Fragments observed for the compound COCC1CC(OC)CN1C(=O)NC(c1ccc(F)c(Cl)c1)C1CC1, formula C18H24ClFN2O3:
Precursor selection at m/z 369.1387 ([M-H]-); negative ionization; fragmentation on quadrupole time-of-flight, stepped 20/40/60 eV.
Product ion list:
       m/z  abundance Annotation
   369.139        100 C18H23ClFN2O3-
   337.107          3
   225.058          3
   224.028         70 C11H8ClFNO-
   209.003          6
   128.990          5   C6H3ClF-
   117.036          4
    80.051          5
Collision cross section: 189.5
